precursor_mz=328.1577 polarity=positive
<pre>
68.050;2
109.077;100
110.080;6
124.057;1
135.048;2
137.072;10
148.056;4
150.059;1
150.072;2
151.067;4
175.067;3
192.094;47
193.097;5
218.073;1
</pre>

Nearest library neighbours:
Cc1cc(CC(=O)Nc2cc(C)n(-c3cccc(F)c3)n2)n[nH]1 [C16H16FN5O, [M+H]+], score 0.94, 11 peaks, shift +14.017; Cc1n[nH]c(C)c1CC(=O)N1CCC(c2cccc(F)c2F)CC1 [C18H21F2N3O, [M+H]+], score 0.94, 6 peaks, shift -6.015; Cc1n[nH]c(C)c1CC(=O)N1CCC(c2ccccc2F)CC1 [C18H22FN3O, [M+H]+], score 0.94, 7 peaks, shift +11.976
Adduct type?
[M+H]+
Candidate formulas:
C17H18FN5O (+2.7 ppm), C20H17N5 (+6.2 ppm), C16H22FNO5 (+6.8 ppm); 35 CHNOPSFCl formulas within 10 ppm
Neutral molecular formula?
C17H18FN5O
Main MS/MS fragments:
192.094 C10H11FN3+; 137.072 C7H9N2O+
Which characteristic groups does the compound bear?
amide, benzene ring, pyrazole, aryl fluoride
Putative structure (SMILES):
n1(-c2cccc(F)c2)nc(NC(=O)Cc2c(C)n[nH]c2C)cc1C
Which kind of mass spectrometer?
Bruker timsTOF Pro 2
Which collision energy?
40 eV
Collision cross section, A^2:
184.8
